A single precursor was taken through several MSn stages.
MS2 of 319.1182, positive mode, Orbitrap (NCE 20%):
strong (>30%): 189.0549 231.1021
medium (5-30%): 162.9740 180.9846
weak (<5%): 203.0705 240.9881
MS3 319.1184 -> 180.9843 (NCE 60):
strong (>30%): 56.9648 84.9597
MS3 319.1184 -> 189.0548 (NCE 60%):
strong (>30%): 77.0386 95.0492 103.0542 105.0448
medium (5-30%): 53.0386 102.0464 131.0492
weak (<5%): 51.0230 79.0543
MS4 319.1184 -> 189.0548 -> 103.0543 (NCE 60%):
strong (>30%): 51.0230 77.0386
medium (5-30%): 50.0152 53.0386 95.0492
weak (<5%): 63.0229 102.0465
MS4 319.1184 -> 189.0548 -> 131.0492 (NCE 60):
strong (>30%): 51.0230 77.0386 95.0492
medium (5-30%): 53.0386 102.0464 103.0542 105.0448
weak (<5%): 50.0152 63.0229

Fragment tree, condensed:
C17H19O6+ -(C6H10O3)-> C11H9O3+ -(C3H2O3)-> C8H7+
C17H19O6+ -(C6H10O3)-> C11H9O3+ -(C2H2O2)-> C9H7O+
Which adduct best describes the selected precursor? [M+H]+
Which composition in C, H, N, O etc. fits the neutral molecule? C17H18O6
Which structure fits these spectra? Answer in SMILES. COc1ccc2ccc(=O)oc2c1C(OC(C)=O)C(=O)C(C)C
Name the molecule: Hainanmurpanin
